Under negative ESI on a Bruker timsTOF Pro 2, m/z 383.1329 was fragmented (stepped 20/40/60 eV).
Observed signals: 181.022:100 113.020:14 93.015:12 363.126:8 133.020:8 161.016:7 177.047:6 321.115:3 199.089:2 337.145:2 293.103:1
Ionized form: [M-H]-
Looking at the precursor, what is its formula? C20H17F2N4O2-
Any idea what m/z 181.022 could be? C8H3F2N2O-
Elemental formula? C20H18F2N4O2
Note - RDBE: 13
Elucidated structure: CC(=O)Nc1cccc2c1CCN(Cc1noc(-c3ccc(F)cc3F)n1)C2
Chemical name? N-(2-{[5-(2,4-difluorophenyl)-1,2,4-oxadiazol-3-yl]methyl}-1,2,3,4-tetrahydroisoquinolin-5-yl)acetamide
